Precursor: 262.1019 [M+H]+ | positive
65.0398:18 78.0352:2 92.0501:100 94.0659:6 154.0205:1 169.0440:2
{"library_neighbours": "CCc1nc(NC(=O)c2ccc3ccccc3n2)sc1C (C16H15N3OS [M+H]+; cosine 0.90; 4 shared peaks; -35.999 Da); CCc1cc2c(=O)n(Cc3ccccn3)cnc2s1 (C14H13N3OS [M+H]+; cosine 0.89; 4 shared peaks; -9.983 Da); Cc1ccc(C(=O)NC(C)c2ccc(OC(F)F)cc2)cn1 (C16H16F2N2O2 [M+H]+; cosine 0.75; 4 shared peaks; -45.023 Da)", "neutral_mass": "261.0936", "candidate_formulas": "C10H13F6N (-2.3 ppm), C13H15N3OS (+4.0 ppm), C7H17F2N3O3S (-4.8 ppm), C7H18Cl2FN5 (+8.8 ppm); 23 CHNOPSFCl formulas within 10 ppm", "formula": "C13H15N3OS", "precursor_ion": "C13H16N3OS+", "rdbe": "8", "smiles": "C(=O)(Nc1nc(CC)c(C)s1)c1cccc(C)n1", "name": "N-(4-ethyl-5-methyl-1,3-thiazol-2-yl)-6-methylpyridine-2-carboxamide", "instrument": "Bruker timsTOF Pro 2", "collision_energy": "60 eV", "ccs": "159.2"}
